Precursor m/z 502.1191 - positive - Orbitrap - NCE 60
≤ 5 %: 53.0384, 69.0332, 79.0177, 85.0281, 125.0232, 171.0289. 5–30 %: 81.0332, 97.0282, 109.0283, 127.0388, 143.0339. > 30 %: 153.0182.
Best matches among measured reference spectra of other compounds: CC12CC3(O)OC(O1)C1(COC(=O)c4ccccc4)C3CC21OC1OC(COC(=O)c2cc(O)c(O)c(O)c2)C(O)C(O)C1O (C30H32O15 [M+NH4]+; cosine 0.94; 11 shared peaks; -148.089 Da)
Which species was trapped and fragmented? [M+NH4]+
Formula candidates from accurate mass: C20H20O14 (-0.1 ppm), C17H15ClF6N6O2 (+0.7 ppm), C13H26ClFN4O8S2 (-2.5 ppm), C17H17F5N4O5S (+2.7 ppm), C14H21F5N4O5S2 (-4.3 ppm); 254 CHNOPSFCl formulas within 5 ppm
What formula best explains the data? C20H20O14
Which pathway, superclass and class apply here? Shikimates and Phenylpropanoids / Phenolic acids (C6-C1)
Translate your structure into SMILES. C(OC(=O)c1cc(O)c(O)c(O)c1)C1OC(OC(=O)c2cc(O)c(O)c(O)c2)C(O)C(O)C1O
Found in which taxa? Phyllanthus emblica, Terminalia chebula, Vachellia tortilis and others
